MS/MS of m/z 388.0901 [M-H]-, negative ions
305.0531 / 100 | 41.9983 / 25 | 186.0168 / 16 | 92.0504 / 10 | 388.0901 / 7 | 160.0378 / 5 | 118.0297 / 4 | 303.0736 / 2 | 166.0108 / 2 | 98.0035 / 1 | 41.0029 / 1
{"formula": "C19H14F3N3O3", "fragments": "186.0168 C8H3F3NO-; 160.0378 C7H5F3N-; 118.0297 C7H4NO-; 92.0504 C6H6N-; 41.9983 CNO-", "diagnostic_ions": "41.9983 = cyanate", "smiles": "Cc1cc(C(=O)Nc2cccc(C(=O)Nc3cccc(C(F)(F)F)c3)c2)on1", "instrument": "Orbitrap ID-X, MSn scans merged into one pseudo-MS2", "collision_energy": "NCE 20/30/40/60 merged"}
